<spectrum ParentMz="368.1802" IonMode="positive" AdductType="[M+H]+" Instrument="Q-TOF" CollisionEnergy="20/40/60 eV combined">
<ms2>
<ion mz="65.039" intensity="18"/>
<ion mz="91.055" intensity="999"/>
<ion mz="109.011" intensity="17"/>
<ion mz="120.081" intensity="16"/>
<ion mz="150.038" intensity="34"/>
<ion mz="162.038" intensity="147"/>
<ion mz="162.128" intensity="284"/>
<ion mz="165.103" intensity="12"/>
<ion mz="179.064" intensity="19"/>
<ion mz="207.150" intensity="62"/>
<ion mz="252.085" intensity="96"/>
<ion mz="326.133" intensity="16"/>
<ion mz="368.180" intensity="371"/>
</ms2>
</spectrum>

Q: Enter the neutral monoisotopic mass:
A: 367.1718
Q: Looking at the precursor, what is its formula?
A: C21H26N3OS+
Q: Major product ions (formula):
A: 207.150 C12H19N2O+; 162.128 C11H16N+; 162.038 C9H8NS+; 150.038 C8H8NS+; 91.055 C7H7+
Q: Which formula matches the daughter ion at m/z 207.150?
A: C12H19N2O+
Q: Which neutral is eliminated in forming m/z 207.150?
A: C9H7NS
Q: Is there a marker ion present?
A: 91.055 = benzyl/tropylium
Q: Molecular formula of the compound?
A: C21H25N3OS
Q: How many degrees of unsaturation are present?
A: 11
Q: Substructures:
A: amide; tertiary amine; benzene ring; thiazole
Q: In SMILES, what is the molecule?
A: CC(C)N(CC(=O)NCCc1nc2ccccc2s1)Cc1ccccc1
